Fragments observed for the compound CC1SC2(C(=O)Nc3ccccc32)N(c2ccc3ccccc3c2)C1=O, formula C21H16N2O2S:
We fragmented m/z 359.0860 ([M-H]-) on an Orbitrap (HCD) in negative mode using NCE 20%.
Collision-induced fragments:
add_peak(190.032, 13) C10H8NOS-
add_peak(271.087, 10) C18H11N2O-
add_peak(281.107, 15) C20H13N2-
add_peak(315.095, 57) C20H15N2S-
add_peak(359.085, 100) C21H15N2O2S-
